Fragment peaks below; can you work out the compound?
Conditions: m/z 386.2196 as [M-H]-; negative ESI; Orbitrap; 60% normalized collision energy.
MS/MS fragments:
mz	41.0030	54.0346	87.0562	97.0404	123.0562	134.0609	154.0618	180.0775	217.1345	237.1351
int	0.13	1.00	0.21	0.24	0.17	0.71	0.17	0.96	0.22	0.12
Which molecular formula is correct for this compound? C20H29N5O3
Resolved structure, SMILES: COc1ccccc1N1CCN(CCCNc2cc(=O)n(C)c(=O)n2C)CC1
Name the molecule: urapidil
